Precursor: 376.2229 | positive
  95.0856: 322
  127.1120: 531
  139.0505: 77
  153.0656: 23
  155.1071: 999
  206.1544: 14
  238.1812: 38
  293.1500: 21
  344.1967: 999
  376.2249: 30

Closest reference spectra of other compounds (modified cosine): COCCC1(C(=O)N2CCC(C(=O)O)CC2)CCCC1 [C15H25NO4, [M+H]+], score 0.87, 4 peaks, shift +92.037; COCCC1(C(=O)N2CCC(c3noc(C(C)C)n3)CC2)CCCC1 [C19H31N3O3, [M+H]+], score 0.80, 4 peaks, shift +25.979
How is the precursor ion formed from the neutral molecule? [M+H]+
Anyone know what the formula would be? C20H29N3O4
Best-matching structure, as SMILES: COCCC1(C(=O)N2CCC(Oc3ccnc(C(N)=O)c3)CC2)CCCC1
Which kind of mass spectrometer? Bruker timsTOF Pro 2
Collision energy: 20 eV
Collision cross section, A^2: 187.4
